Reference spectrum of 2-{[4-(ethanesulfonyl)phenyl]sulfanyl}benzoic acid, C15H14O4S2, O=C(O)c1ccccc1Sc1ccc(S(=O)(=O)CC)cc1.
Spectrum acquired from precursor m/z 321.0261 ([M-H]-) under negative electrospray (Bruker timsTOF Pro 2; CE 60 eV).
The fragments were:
92.0259 [756] = C6H4O-
108.0027 [999] = C6H4S-
109.0132 [89] = C6H5S-
123.9980 [477] = C6H4OS-
171.9667 [75] = C6H4O2S2-
183.0252 [99]
183.0295 [112]
201.0024 [92]
201.0068 [166] = C8H9O2S2-
